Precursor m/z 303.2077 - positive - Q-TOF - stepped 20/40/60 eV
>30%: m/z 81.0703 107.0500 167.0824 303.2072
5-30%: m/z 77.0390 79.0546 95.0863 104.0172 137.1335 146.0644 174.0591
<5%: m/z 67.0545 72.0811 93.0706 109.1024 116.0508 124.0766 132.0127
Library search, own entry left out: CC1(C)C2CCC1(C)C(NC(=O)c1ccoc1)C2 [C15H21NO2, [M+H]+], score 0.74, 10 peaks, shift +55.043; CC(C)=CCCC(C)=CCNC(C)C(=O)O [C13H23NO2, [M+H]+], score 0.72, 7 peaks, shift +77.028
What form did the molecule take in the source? [M+H]+
Formula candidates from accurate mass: C11H26N8S (+1.0 ppm), C17H31ClO2 (-2.8 ppm), C18H26N2O2 (+3.3 ppm); 12 CHNOPSFCl formulas within 10 ppm
Which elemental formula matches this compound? C18H26N2O2
Characteristic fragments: 77.0390 = phenyl
Canonical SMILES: CC1(C)C2CCC1(C)C(NC(=O)NCc1cccc(O)c1)C2
